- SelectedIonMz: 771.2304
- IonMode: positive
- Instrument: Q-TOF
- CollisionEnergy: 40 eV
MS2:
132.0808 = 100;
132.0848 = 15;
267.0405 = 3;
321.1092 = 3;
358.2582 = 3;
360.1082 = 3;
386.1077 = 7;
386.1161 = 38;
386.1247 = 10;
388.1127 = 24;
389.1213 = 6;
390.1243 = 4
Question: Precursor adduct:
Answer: [2M+H]+
Question: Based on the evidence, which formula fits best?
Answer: C19H17ClFN5O
Question: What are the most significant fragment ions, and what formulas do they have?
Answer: 132.0808 C9H10N+
Question: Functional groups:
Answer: amide, secondary amine, benzene ring, aryl fluoride, aryl chloride
Question: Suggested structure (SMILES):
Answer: Cc1c(C(=O)NCc2ccc3c(c2)CNC3)nnn1-c1ccc(Cl)cc1F
Question: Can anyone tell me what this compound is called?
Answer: 1-(4-chloro-2-fluorophenyl)-N-[(2,3-dihydro-1H-isoindol-5-yl)methyl]-5-methyl-1H-1,2,3-triazole-4-carboxamide
